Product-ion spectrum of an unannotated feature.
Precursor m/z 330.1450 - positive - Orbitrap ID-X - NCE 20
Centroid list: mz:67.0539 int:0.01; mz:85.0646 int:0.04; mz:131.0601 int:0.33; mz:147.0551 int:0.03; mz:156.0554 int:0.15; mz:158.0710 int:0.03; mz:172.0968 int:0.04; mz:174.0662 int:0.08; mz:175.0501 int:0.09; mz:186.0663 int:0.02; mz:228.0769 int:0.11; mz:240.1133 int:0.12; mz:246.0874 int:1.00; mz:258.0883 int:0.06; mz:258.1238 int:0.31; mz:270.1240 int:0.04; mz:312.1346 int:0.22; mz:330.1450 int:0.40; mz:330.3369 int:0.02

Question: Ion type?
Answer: [M+H]+
Question: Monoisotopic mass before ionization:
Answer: 329.1376
Question: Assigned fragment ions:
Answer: 258.1238 C14H16N3O2+; 246.0874 C12H12N3O3+; 131.0601 C8H7N2+
Question: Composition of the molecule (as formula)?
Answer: C17H19N3O4
Question: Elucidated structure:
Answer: O=C(O)CCN(C(=O)c1nccc2cccnc12)C1CCOCC1
